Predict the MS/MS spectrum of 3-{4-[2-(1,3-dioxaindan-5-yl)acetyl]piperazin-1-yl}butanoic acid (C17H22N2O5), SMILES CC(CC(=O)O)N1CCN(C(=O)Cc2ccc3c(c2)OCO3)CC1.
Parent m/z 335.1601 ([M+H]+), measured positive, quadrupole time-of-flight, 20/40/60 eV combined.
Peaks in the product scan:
x: [77.039, 79.054, 84.081, 87.092, 105.034, 113.108, 135.045, 173.129, 232.097, 275.139, 292.117, 335.160]
ab: [114, 45, 58, 59, 50, 675, 999, 248, 62, 539, 67, 989]
CCS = 174.9
